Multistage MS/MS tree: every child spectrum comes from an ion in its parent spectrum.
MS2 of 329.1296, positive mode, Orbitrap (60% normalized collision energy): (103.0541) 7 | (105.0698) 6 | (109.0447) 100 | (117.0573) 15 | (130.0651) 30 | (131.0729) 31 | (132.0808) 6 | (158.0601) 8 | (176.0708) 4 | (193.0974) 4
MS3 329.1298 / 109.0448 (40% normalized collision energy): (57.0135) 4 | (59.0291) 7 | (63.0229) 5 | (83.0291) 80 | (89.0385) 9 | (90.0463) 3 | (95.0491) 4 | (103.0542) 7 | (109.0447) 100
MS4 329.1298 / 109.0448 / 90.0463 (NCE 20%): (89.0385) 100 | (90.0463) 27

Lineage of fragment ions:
C18H18FN2O3+, minus C11H12N2O3 gives C7H6F+, minus F gives C7H6+
adduct: [M+H]+
formula: C18H17FN2O3
smiles: O=C(Cc1ccc(F)cc1)NCc1ccc(C(=O)O)c(C2CC2)n1
